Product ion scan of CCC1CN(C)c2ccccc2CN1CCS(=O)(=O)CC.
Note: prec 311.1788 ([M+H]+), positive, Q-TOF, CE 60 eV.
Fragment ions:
Abundant (30-100%): 82.066 [C5H8N+], 91.055 [C7H7+], 96.082 [C6H10N+], 118.066 [C8H8N+], 120.081 [C8H10N+], 132.081 [C9H10N+], 134.097 [C9H12N+], 144.081 [C10H10N+], 158.097 [C11H12N+] | Less abundant (5-30%): 70.066 [C4H8N+], 80.050 [C5H6N+], 81.057 [C5H7N+], 84.081 [C5H10N+], 105.071 [C8H9+], 106.066 [C7H8N+], 117.058 [C8H7N+], 130.066 [C9H8N+], 131.073 [C9H9N+], 162.129 [C11H16N+]
CCS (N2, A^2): 168.1
